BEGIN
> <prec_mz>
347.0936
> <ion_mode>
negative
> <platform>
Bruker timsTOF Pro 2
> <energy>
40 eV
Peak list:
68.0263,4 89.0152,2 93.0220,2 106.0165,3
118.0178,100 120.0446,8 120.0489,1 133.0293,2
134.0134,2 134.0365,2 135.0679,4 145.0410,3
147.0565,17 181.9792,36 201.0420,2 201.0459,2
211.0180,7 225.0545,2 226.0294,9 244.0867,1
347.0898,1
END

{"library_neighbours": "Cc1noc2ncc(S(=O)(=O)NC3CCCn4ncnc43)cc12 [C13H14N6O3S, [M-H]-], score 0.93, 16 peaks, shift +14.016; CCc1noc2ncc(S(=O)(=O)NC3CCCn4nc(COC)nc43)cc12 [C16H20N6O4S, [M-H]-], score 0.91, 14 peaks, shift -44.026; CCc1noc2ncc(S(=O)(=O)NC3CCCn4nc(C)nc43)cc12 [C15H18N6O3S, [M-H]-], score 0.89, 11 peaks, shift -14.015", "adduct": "[M-H]-", "candidate_formulas": "C14H16N6O3S (+1.2 ppm), C11H23ClF2N4S2 (-3.4 ppm), C11H15ClF2N8O (-4.8 ppm), C10H18ClN8O2P (+8.6 ppm); 105 CHNOPSFCl formulas within 10 ppm", "formula": "C14H16N6O3S", "fragments": "226.0294 C8H8N3O3S-, 211.0180 C8H7N2O3S-, 147.0565 C8H7N2O-, 145.0410 C8H5N2O-, 135.0679 C6H7N4-, 68.0263 C2H2N3-", "smiles": "CCc1noc2ncc(S(=O)(=O)NC3CCCn4ncnc43)cc12"}
